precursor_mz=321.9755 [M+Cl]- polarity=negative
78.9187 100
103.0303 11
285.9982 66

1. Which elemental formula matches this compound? C13H10BrN3
2. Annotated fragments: 285.9982 C13H9BrN3-, 103.0303 C6H3N2-, 78.9187 Br-
3. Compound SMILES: c1c(Br)cccc1CNc1ccc(C#N)nc1
4. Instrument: Orbitrap ID-X, MSn scans merged into one pseudo-MS2
5. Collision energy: NCE 15/20/40/60 merged
